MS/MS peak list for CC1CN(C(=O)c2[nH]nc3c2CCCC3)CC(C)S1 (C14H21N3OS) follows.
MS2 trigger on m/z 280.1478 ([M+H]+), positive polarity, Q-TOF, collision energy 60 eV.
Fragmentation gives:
67.055:7|77.039:19|79.018:2|79.029:2|80.050:7|81.057:3|91.055:7|94.066:12|
104.050:3|121.041:16|121.077:2|149.072:100
CCS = 164.2
